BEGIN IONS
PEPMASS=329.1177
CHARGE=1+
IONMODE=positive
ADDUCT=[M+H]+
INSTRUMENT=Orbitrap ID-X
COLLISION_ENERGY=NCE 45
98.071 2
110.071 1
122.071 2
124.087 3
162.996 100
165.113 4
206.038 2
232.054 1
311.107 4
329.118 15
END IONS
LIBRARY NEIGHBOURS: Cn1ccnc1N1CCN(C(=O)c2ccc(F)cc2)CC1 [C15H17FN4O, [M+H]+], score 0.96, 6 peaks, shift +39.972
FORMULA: C15H16N6OS
FRAGMENTS: 311.107 C15H15N6S+; 165.113 C8H13N4+; 162.996 C7H3N2OS+; 124.087 C6H10N3+
NEUTRAL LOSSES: H2O (water) to 311.107
GROUPS: amide; benzene ring; piperazine; imidazole
SMILES: C1CN(c2nccn2C)CCN1C(=O)c1ccc2nsnc2c1
